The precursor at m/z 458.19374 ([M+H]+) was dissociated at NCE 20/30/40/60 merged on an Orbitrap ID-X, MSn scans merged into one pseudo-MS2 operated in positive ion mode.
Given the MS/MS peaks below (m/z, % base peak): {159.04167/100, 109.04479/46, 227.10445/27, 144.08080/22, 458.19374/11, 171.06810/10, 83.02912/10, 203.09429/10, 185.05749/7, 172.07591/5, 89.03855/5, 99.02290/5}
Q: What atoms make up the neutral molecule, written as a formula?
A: C26H26F3NO3
Q: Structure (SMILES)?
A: c1(COc2ccc3[nH]c4c(c3c2)CCC4CC(=O)O)ccc(C2CCCC2)c(C(F)(F)F)c1
Q: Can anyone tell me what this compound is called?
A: Etrasimod
